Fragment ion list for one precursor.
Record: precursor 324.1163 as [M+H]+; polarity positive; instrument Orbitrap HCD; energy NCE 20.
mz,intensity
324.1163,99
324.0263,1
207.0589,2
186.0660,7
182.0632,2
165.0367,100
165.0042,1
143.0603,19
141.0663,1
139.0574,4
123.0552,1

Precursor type [M+H]+; M(neutral) = 324.1163 - 1.0073 = 323.1090 Da.
Formula: C18H17N3OS, -0.6 ppm, RDBE 12 (one of 25 candidates at 5 ppm).
Fragment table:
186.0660 C10H8N3O+, loss of C8H10S
165.0367 C9H9OS+, loss of C9H9N3
143.0603 C9H7N2+, loss of C9H11NOS
139.0574 C8H11S+, loss of C10H7N3O
Substructures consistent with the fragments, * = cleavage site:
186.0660 *C(=O)NN=Cc1c[nH]c2ccccc12
165.0367 *C(=O)c1csc2c1CCCC2
143.0603 *N=Cc1c[nH]c2ccccc12
139.0574 *c1csc2c1CCCC2
ID: O=C(NN=Cc1c[nH]c2ccccc12)c1csc2c1CCCC2  FORMULA: C18H17N3OS
